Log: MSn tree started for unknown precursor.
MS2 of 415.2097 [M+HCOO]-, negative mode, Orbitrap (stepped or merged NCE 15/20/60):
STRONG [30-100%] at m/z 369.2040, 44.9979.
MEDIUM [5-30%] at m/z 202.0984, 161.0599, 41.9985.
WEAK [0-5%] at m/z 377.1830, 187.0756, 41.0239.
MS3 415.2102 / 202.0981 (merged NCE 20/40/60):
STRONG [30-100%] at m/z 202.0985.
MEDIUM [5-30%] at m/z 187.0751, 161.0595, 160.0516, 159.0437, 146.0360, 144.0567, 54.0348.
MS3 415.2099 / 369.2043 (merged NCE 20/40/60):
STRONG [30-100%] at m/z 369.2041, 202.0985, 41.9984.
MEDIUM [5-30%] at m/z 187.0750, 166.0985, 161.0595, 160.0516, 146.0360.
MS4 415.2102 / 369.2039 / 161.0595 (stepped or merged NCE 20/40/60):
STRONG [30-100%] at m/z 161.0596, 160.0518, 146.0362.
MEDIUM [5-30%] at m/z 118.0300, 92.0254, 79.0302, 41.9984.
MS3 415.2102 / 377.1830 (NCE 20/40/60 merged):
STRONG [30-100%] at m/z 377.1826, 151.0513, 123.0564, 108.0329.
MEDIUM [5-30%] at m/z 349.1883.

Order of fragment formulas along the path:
C20H27N6O4-, minus C9H15N3O3 gives C11H12N3O-
C20H27N6O4-, minus CH2O2 gives C19H25N6O2-, minus C11H18N3O gives C8H7N3O-
{"formula": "C19H26N6O2", "smiles": "Cc1nn(C)c(C)c1CC(=O)NC1CC(=O)N(C2CC2)C1c1ccnn1C"}
